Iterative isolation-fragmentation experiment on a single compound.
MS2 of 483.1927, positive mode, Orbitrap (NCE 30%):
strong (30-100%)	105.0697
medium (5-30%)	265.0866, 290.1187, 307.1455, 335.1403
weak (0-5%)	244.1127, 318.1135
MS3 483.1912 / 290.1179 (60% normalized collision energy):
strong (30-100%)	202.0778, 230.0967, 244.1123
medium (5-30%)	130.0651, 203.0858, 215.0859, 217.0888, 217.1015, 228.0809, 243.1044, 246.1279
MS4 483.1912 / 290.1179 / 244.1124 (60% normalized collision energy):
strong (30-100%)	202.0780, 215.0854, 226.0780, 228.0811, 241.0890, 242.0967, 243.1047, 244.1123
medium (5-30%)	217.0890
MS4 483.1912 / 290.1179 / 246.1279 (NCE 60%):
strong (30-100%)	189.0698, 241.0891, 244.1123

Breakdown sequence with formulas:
C29H27N2O5+, minus C10H11NO3 gives C19H16NO2+, minus CH2O2 gives C18H14N+
C29H27N2O5+, minus C10H11NO3 gives C19H16NO2+, minus CO2 gives C18H16N+
Adduct: [M+H]+
Formula: C29H26N2O5
Smiles: Cc1noc(-c2ccc(-c3ccc(C4(C(=O)O)CC4)cc3)cc2)c1NC(=O)OC(C)c1ccccc1
